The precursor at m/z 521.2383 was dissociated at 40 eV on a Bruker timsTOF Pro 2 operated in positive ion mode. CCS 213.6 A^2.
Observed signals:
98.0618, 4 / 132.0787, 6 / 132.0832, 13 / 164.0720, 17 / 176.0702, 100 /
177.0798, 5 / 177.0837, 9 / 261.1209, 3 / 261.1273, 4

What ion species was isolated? [2M+H]+
Which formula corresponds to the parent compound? C14H16N2O3
Precursor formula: C28H33N4O6+
Interpreted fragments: 176.0702 C10H10NO2+; 164.0720 C9H10NO2+; 98.0618 C5H8NO+
Which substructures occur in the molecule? amide, carbamate, benzene ring
Name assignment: N-{[4-(2-oxo-1,3-oxazolidin-3-yl)phenyl]methyl}cyclopropanecarboxamide
SMILES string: O=C(NCc1ccc(N2CCOC2=O)cc1)C1CC1
